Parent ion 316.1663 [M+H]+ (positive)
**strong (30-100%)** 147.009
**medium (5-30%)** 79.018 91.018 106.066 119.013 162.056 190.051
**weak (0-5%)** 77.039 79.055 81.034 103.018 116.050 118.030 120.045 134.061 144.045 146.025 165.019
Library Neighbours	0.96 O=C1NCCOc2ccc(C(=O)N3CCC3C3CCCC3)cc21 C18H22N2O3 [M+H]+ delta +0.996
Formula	C17H21N3O3
Fragments	190.051 C10H8NO3+; 162.056 C9H8NO2+; 147.009 C8H3O3+; 119.013 C7H3O2+; 91.018 C6H3O+
Groups	amide, lactam, primary amine, benzene ring, pyrrolidine
Smiles	NC1CN(C(=O)c2ccc3c(c2)C(=O)NCCO3)CC12CCC2
Instrument	Bruker timsTOF Pro 2
Collision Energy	60 eV
Ccs	178.1
